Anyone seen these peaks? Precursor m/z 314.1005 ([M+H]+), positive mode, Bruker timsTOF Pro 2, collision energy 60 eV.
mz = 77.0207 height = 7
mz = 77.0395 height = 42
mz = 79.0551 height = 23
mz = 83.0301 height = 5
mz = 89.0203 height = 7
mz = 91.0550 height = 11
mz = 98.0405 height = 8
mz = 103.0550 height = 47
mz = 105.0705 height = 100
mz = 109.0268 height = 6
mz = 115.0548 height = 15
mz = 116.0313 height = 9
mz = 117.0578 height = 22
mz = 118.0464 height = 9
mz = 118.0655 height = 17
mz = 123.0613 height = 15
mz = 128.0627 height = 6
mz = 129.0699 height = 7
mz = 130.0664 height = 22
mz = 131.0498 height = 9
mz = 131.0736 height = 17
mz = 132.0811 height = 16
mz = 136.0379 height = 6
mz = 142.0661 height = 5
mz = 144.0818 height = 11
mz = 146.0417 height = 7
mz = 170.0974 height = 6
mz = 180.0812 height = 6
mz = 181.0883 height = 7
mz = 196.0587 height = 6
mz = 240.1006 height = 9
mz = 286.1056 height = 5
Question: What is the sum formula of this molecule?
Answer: C15H14F3NO3
Question: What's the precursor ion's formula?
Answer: C15H15F3NO3+
Question: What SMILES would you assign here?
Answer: O=C(C1Cc2ccccc21)N1CCC(C(=O)O)(C(F)(F)F)C1
